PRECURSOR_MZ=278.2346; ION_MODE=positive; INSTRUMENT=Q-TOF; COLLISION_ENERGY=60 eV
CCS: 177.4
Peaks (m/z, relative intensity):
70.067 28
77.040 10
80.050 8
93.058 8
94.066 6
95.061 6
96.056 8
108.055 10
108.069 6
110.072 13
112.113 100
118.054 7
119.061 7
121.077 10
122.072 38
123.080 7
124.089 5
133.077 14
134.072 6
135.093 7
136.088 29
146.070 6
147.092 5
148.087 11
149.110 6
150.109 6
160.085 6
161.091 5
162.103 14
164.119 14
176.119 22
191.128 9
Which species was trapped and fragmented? [M+H]+. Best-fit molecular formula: C15H27N5. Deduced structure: CCCN1CCCC(c2cc(N3CCNCC3)[nH]n2)C1.
